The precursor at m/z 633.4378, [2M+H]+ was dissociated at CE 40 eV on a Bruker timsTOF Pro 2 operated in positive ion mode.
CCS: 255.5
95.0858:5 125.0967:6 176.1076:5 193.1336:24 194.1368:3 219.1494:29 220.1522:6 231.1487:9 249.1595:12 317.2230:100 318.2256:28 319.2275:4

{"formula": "C19H28N2O2", "fragments": "317.2230 C19H29N2O2+, 249.1595 C14H21N2O2+, 231.1487 C14H19N2O+, 219.1494 C13H19N2O+, 193.1336 C11H17N2O+", "smiles": "CCCNC(=O)c1cccc(CNC2CCOC3(CCC3)C2)c1", "name": "3-[({5-oxaspiro[3.5]nonan-8-yl}amino)methyl]-N-propylbenzamide"}
